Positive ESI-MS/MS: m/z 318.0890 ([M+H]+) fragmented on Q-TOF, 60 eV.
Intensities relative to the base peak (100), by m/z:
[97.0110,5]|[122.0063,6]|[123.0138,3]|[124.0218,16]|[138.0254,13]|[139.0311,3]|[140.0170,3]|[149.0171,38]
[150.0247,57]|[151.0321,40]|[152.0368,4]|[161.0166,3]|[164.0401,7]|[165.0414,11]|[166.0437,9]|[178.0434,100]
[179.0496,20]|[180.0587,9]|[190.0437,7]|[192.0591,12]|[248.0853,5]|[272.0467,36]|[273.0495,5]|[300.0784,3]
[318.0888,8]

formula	C13H14F3N3OS
smiles	Cc1csc2ncnc(N3CCCC(O)(C(F)(F)F)C3)c12
